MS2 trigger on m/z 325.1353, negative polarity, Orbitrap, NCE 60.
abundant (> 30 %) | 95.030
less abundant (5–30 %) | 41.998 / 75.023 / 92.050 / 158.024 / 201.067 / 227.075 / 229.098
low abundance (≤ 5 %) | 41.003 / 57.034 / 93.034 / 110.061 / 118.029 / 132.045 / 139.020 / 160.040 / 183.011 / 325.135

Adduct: [M-H]-
Neutral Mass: 326.1431
Formula: C19H19FN2O2
Fragments: 227.075 C14H10FNO-, 158.024 C9H4NO2-, 95.030 C6H4F-, 75.023 C6H3-, 41.998 CNO-
Groups: amide, benzene ring, pyrrolidine, aryl fluoride
Smiles: O=C(Nc1ccc(CC(=O)N2CCCC2)cc1)c1cccc(F)c1
